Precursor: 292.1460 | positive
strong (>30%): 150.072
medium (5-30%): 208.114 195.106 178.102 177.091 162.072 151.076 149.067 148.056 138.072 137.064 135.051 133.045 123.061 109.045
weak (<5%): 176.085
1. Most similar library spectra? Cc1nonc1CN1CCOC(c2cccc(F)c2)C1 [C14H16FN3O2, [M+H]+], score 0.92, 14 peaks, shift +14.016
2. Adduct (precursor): [M+H]+
3. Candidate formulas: C8H18FN9S (-0.9 ppm), C15H18FN3O2 (+1.4 ppm), C12H19F2N3O3 (-2.5 ppm), C15H21N3OS (-6.2 ppm); 18 CHNOPSFCl formulas within 10 ppm
4. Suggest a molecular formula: C15H18FN3O2
5. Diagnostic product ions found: 109.045 = fluorobenzyl
6. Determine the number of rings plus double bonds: 8
7. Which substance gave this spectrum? 2-(4-fluorophenyl)-6-methyl-4-[(4-methyl-1,2,5-oxadiazol-3-yl)methyl]morpholine
8. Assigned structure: Cc1nonc1CN1CC(C)OC(c2ccc(F)cc2)C1
9. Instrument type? Bruker timsTOF Pro 2
10. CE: 40 eV
11. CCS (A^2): 170.7
